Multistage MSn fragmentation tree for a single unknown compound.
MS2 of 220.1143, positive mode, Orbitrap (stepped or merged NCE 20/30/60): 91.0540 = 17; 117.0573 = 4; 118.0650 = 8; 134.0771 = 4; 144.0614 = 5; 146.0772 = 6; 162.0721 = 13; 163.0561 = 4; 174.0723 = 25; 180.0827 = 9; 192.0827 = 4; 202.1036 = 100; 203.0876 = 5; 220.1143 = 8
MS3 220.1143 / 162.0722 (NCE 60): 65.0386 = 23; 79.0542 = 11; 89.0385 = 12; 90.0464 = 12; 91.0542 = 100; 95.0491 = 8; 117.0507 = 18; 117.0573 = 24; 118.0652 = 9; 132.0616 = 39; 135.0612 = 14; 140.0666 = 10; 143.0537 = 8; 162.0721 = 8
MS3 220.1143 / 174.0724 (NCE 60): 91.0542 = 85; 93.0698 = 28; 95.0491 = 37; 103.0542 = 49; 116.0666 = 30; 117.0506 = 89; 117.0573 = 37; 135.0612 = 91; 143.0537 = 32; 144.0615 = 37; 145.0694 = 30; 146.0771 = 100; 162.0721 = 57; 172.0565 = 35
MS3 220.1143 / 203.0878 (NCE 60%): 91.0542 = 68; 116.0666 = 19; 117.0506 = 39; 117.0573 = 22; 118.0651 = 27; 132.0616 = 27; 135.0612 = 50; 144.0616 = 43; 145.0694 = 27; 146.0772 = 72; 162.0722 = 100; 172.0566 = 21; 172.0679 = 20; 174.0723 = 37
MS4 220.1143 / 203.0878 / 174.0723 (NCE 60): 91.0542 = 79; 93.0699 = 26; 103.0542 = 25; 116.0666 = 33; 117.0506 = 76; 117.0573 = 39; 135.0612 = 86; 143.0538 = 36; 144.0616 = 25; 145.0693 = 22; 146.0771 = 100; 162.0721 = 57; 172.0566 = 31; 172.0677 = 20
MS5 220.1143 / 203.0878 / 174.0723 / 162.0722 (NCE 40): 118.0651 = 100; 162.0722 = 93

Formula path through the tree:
C11H15BNO3+, minus C3H6O gives C8H9BNO2+
C11H15BNO3+, minus C2H6O gives C9H9BNO2+
C11H15BNO3+, minus H3N gives C11H12BO3+
adduct: [M+H-H2O]+
formula: C11H16BNO4
class: Benzenoids / Phenol ethers
name: Epetraborole
smiles: NCC1OB(O)c2c(OCCCO)cccc21
